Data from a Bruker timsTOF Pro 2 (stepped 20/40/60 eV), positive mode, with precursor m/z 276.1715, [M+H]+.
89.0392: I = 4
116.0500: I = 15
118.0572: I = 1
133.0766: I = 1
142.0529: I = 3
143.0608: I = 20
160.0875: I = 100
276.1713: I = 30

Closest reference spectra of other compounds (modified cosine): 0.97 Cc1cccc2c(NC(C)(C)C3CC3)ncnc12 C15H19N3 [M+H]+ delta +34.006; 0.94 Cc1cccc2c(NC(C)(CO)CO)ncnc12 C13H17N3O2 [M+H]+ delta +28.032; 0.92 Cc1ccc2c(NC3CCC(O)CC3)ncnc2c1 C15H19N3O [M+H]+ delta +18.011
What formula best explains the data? C15H21N3O2
Proposed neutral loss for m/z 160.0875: C6H12O2
Report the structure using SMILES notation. COCC(C)(CCO)Nc1ncnc2c(C)cccc12
Exam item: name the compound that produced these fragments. 4-methoxy-3-methyl-3-[(8-methylquinazolin-4-yl)amino]butan-1-ol
